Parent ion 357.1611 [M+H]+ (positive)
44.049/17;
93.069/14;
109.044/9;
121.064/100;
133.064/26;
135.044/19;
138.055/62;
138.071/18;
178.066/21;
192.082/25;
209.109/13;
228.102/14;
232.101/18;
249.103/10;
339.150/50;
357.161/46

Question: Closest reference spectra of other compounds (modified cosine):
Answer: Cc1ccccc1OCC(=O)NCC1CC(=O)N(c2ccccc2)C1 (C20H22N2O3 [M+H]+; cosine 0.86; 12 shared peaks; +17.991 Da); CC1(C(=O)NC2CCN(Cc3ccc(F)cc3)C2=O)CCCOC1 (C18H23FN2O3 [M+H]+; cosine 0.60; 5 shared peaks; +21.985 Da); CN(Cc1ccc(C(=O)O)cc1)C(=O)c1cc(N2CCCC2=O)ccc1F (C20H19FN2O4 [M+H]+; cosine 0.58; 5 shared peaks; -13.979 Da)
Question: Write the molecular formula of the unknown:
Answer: C20H21FN2O3
Question: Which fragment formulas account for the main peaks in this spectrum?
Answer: 339.150 C20H20FN2O2+; 192.082 C11H11FNO+; 178.066 C10H9FNO+; 138.071 C8H9FN+; 138.055 C7H8NO2+; 135.044 C8H7O2+; 133.064 C9H9O+; 121.064 C8H9O+
Question: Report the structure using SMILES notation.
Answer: Cc1ccc(OCC(=O)NCC2CC(=O)N(c3ccc(F)cc3)C2)cc1
Question: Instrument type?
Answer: Orbitrap ID-X
Question: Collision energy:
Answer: NCE 30%
